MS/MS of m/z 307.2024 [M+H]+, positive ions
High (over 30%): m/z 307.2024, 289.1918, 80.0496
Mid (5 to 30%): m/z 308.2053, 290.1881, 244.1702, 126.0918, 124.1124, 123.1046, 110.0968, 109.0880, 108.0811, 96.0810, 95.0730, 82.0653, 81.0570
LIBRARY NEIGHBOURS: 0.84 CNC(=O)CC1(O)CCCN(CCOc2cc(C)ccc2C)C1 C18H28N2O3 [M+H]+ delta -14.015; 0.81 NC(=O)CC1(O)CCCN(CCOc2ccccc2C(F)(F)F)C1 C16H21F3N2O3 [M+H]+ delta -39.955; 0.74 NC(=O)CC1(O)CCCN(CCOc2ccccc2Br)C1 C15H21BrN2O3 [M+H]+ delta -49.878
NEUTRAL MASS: 306.1943
FORMULA: C17H26N2O3
SMILES: Cc1cccc(C)c1OCCN1CCCC(O)(CC(N)=O)C1
INSTRUMENT: Bruker timsTOF Pro 2
COLLISION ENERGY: stepped 20/40/60 eV
CCS: 173.2
